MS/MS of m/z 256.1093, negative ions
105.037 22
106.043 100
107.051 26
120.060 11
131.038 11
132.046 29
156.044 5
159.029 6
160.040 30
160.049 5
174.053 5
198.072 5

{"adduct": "[M-H]-", "formula": "C14H15N3O2", "precursor_ion": "C14H14N3O2-", "rdbe": "9", "smiles": "Cc1ccc(C(=O)N2CCCc3n[nH]cc32)cc1O", "instrument": "Bruker timsTOF Pro 2", "collision_energy": "60 eV", "ccs": "164.6"}
